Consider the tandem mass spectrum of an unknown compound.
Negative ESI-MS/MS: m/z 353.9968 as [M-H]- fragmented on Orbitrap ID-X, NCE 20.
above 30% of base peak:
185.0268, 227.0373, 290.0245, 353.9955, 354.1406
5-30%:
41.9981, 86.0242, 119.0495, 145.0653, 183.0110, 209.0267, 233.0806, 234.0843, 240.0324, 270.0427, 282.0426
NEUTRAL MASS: 355.0048
PRECURSOR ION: C12H14Cl2NO5S-
FRAGMENTS: 290.0245 C11H13ClNO4S-; 227.0373 C10H11O4S-; 185.0268 C8H9O3S-
DIAGNOSTIC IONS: 41.9981 = cyanate
FORMULA: C12H15Cl2NO5S
RDBE: 5
CLASS: Benzenoids > Benzene and substituted derivatives > Benzenesulfonyl compounds
GROUPS: amide; sulfone; alcohol; benzene ring
SMILES: CS(=O)(=O)c1ccc(C(O)C(CO)NC(=O)C(Cl)Cl)cc1
NAME: thiamphenicol
